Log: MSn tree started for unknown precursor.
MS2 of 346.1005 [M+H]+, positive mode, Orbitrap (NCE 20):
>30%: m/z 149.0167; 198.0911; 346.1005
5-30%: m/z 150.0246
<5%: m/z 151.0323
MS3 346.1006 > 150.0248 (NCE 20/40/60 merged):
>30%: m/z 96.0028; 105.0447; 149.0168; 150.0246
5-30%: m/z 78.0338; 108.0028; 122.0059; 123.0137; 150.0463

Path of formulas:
C20H16N3OS+ -(C13H10NO)-> C7H6N2S+
{"formula": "C20H15N3OS", "smiles": "C(=NNc1nc2ccccc2s1)c1cccc(Oc2ccccc2)c1"}
